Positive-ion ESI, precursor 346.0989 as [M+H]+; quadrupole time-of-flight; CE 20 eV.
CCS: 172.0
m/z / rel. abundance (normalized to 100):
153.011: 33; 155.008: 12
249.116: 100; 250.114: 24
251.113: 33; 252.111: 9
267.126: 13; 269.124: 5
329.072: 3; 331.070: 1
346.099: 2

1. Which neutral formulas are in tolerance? C13H17F5NO2P (-0.2 ppm), C14H20ClN3O3S (+0.7 ppm), C13H20N3O4PS (+1.2 ppm), C16H18ClF2NO3 (-7.8 ppm), C10H16ClN9OS (+8.5 ppm); 86 CHNOPSFCl formulas within 10 ppm
2. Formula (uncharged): C14H20ClN3O3S
3. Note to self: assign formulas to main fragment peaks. 329.072 C14H18ClN2O3S+, 267.126 C14H20ClN2O+, 249.116 C14H18ClN2+, 153.011 C8H6ClO+
4. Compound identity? N-{[1-(2-chloro-4-methylbenzoyl)piperidin-2-yl]methyl}aminosulfonamide
5. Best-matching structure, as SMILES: Cc1ccc(C(=O)N2CCCCC2CNS(N)(=O)=O)c(Cl)c1
